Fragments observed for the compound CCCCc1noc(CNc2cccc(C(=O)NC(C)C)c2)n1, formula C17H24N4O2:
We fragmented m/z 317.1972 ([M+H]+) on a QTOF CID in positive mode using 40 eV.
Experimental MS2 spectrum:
"99.0917","0.036" "C5H11N2+"
"104.0497","0.057" "C7H6N+"
"106.0654","0.363" "C7H8N+"
"120.0445","0.023" "C7H6NO+"
"131.0608","0.102" "C8H7N2+"
"132.0448","0.164" "C8H6NO+"
"149.0714","0.547" "C8H9N2O+"
"191.1186","1.000" "C11H15N2O+"
Collision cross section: 176.5
